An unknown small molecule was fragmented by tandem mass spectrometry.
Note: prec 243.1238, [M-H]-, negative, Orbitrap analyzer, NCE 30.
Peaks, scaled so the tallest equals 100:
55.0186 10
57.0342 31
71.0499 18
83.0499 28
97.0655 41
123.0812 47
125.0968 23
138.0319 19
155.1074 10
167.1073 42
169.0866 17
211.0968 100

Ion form [M-H]-; neutral M computed as 243.1238 + 1.0073 = 244.1311.
The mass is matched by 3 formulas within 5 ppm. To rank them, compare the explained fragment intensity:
C12H20O5 0.0 ppm, 100%
C8H16F4N4 -0.1 ppm, 0%
C13H24S2 -3.5 ppm, 0%
Unlike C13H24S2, C12H20O5 can explain m/z 211.0968, namely as C11H15O4-.
The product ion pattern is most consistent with C12H20O5 (mass error 0.0 ppm, RDBE 3).
Fragments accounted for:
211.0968 C11H15O4-, loss of methanol (CH4O)
167.1073 C10H15O2-, loss of C2H4O3
123.0812 C8H11O-, loss of C4H8O4
97.0655 C6H9O-, loss of C6H10O4
57.0342 C3H5O-, loss of C9H14O4
Observed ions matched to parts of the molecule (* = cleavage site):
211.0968 *C(=O)C(CCCCC(C)O)C(=C)C(=O)O
57.0342 *CC(C)O
Our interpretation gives 8-hydroxy-3-methoxycarbonyl-2-methylidenenonanoic acid (C12H20O5): C=C(C(=O)O)C(CCCCC(C)O)C(=O)OC
